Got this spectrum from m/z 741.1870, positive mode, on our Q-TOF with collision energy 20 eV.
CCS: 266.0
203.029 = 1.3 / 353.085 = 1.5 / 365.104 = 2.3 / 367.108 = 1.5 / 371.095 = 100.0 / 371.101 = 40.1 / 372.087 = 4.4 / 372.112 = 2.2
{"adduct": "[2M+H]+", "formula": "C15H13F3N4O4", "smiles": "O=C(O)C1Cn2cnnc2CN1C(=O)c1ccc(OCC(F)(F)F)cc1"}
